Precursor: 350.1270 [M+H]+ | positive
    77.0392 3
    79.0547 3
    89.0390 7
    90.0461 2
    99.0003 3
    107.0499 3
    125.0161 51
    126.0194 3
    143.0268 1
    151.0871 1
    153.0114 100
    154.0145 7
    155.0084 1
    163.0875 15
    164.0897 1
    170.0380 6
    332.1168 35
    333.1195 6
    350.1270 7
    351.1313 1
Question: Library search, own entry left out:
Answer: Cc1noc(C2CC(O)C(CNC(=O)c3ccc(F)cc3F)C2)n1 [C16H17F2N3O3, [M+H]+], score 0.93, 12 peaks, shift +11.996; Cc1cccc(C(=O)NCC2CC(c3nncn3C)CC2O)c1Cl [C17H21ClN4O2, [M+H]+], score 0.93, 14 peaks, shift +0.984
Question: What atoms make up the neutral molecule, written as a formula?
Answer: C17H20ClN3O3
Question: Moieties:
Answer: amide; alcohol; benzene ring; aryl chloride
Question: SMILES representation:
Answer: Cc1cc(Cl)cc(C(=O)NCC2CC(c3nc(C)no3)CC2O)c1
Question: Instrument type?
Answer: Bruker timsTOF Pro 2
Question: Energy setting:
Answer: stepped 20/40/60 eV
Question: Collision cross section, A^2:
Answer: 187.1
